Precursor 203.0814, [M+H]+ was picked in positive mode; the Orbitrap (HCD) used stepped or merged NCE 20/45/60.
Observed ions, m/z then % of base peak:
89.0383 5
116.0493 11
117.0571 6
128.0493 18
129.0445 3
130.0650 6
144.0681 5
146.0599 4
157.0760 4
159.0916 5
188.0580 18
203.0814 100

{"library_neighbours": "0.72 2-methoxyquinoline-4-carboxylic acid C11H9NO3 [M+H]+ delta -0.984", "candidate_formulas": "C11H10N2O2 (-0.5 ppm), C8H14ClF3 (+2.5 ppm), C6H11ClN6 (+3.7 ppm)", "formula": "C11H10N2O2", "rdbe": "8", "smiles": "CNc1cc(C(=O)O)c2ccccc2n1"}
